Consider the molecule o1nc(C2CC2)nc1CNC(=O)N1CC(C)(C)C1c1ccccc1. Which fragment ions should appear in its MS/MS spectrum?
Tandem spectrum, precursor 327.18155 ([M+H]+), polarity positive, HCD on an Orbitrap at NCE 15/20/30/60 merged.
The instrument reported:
strong (>30%): 140.08189 166.06117 195.08785
medium (5-30%): 41.03852 56.01298 83.06018 91.05406 105.06973 109.03954 145.10121 183.08790 327.18209
weak (<5%): 56.04932 69.03329 70.06503 103.05400 111.05518 117.06972 131.04909
